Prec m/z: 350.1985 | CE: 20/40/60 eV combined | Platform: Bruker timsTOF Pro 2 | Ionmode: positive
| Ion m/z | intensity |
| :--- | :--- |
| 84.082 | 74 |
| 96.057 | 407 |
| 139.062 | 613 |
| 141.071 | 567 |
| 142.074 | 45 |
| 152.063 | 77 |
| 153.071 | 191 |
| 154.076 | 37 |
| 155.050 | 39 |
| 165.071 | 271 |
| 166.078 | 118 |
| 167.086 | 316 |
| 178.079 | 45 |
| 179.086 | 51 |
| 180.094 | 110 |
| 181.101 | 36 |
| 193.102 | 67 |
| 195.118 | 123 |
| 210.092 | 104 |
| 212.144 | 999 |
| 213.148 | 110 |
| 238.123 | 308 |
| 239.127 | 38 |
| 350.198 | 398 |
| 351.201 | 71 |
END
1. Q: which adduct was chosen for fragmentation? [M+H]+
2. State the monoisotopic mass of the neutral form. 349.1903
3. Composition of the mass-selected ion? C20H24N5O+
4. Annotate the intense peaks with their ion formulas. 212.144 C15H18N+; 167.086 C13H11+; 141.071 C11H9+; 139.062 C5H7N4O+; 96.057 C4H6N3+
5. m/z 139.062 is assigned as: C5H7N4O+
6. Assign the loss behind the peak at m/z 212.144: C5H6N4O
7. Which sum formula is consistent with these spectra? C20H23N5O
8. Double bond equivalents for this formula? 12
9. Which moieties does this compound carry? urea; benzene ring; piperidine
10. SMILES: Cn1cnc(CNC(=O)N2CCC(c3cccc4ccccc34)CC2)n1
